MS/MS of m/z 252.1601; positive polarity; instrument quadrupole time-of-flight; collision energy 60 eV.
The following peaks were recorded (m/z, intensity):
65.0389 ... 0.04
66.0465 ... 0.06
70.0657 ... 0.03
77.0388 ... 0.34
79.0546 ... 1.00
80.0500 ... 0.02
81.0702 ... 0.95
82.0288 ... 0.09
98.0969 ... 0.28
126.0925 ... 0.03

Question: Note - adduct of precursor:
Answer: [M+H]+
Question: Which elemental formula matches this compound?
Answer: C14H21NO3
Question: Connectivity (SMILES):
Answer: CC1CCC(C(=O)O)CN1C(=O)C1CC=CCC1
